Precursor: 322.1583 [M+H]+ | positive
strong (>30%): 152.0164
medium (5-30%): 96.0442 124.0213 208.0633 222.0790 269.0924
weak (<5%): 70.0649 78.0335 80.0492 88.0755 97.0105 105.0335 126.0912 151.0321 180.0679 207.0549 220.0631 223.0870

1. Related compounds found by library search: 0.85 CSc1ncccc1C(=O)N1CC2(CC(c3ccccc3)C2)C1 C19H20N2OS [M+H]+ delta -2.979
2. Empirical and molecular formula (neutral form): C16H23N3O2S
3. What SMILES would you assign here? CSc1ncccc1C(=O)NCC1(N2CCOCC2)CCC1
4. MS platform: Orbitrap ID-X
5. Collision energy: 60% (normalized)
